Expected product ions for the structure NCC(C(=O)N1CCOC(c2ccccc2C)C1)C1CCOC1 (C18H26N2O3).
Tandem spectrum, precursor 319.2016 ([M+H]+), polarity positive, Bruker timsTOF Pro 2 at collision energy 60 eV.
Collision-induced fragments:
strong (>30%): 69.0344 [C4H5O+] 91.0549 [C7H7+] 105.0704 [C8H9+] 115.0548 [C9H7+] 116.0619 [C9H8+] 117.0680 128.0624 [C10H8+] 130.0665 [C9H8N+] 132.0809 [C9H10N+] 133.0890 [C9H11N+]
medium (5-30%): 77.0396 [C6H5+] 79.0552 [C6H7+] 119.0731 [C8H9N+] 131.0855 [C10H11+] 134.0970 [C9H12N+] 144.0816 [C10H10N+]
